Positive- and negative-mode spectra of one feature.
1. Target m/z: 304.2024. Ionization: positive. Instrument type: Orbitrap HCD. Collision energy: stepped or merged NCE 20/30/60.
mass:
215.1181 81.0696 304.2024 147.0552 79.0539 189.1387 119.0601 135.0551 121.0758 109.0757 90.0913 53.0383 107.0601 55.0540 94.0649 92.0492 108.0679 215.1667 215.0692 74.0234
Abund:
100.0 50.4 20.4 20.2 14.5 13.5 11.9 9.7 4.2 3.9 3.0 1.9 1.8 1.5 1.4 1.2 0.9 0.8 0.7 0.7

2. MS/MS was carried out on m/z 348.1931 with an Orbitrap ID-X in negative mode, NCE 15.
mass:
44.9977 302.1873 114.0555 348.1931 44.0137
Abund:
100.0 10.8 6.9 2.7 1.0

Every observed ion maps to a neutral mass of 303.1951 from 304.2024 as [M+H]+, 303.1949 from 348.1931 as [M+HCOO]-.
Q: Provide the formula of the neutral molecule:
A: C17H25N3O2
Q: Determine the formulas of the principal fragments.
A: from the [M+H]+ precursor, 215.1181 C13H15N2O+; 189.1387 C12H17N2+; 147.0552 C8H7N2O+; 81.0696 C6H9+; 79.0539 C6H7+
Q: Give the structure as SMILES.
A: CC(O)CCNC(=O)Nc1ccccc1N1CC2CCC1C2
